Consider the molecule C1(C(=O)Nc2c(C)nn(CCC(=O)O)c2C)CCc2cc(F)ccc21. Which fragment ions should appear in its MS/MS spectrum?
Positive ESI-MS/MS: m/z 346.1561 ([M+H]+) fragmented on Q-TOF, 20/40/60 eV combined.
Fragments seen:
95.061; 9 | 135.061; 61 | 274.135; 70 | 286.135; 12 | 328.146; 29 | 346.157; 100
